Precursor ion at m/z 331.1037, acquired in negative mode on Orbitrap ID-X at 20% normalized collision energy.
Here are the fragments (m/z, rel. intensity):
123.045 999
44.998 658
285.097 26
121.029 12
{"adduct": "[M+HCOO]-", "candidate_formulas": "C9H23ClN4S2 (+0.8 ppm), C13H18O7 (+0.9 ppm), C14H22O2S2 (-2.2 ppm), C8H19ClN4O5 (+3.8 ppm), C12H13F3N4O (+4.7 ppm); 17 CHNOPSFCl formulas within 5 ppm", "formula": "C13H18O7", "precursor_ion": "C14H19O9-", "fragments": "123.045 C7H7O2-; 44.998 CHO2-", "class": "Organic oxygen compounds > Organooxygen compounds > Carbohydrates and carbohydrate conjugates", "np_class": "Shikimates and Phenylpropanoids / Phenolic acids (C6-C1)", "smiles": "OCc1ccccc1OC1OC(CO)C(O)C(O)C1O", "name": "salicin"}
